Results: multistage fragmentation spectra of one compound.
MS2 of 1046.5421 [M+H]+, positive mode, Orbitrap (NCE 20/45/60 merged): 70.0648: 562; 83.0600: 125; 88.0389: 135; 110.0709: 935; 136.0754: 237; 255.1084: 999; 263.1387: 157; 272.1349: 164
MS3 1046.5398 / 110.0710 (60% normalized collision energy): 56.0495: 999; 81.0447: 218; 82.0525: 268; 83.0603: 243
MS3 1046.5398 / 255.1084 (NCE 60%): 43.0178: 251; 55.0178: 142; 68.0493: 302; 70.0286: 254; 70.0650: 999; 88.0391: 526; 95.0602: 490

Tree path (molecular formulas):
C50H72N13O12+, minus C40H57N9O8 gives C10H15N4O4+
{"formula": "C50H71N13O12", "smiles": "C(=O)(NC(C(=O)NC(Cc1cnc[nH]1)C(=O)N1CCCC1C(=O)NC(Cc1ccccc1)C(=O)O)C(C)CC)C(Cc1ccc(O)cc1)NC(=O)C(NC(=O)C(CCCN=C(N)N)NC(=O)C(N)CC(=O)O)C(C)C", "name": "Angiotensin ii"}
